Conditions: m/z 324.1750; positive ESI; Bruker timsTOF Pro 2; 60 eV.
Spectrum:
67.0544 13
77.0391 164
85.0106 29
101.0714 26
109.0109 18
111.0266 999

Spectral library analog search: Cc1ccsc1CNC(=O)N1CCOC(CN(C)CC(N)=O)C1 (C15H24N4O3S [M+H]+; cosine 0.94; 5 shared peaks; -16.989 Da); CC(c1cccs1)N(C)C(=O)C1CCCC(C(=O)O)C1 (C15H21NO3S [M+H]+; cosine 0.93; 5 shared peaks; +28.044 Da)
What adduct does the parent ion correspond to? [M+H]+
From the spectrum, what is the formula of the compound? C16H25N3O2S
What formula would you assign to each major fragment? 111.0266 C6H7S+, 77.0391 C6H5+
Name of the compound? 2-[(carbamoylmethyl)(cyclopentyl)amino]-N-methyl-N-[1-(thiophen-2-yl)ethyl]acetamide
What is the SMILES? CC(c1cccs1)N(C)C(=O)CN(CC(N)=O)C1CCCC1
